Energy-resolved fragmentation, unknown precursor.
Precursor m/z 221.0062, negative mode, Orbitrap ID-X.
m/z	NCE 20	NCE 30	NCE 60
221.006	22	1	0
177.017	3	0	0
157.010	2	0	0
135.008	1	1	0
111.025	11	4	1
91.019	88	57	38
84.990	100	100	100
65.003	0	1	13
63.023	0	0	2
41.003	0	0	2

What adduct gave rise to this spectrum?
[M-H]-
What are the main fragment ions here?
91.019 C6H3O-, 84.990 CF3O-
Formula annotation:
C8H5F3O4
Structure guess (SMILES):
O=C(O)c1cccc(O)c1OC(F)(F)F
Can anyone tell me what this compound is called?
3-hydroxy-2-(trifluoromethoxy)benzoic acid
